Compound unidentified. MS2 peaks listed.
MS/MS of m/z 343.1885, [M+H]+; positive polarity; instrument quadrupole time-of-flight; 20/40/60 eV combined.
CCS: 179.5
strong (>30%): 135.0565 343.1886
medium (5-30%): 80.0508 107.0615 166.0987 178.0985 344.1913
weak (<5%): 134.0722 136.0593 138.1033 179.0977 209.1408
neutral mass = 342.1804
precursor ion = C17H23N6O2+
formula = C17H22N6O2
rdbe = 10
smiles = Cc1ncc(C(=O)N2CCOC(c3ccnc(N(C)C)n3)C2)c(C)n1
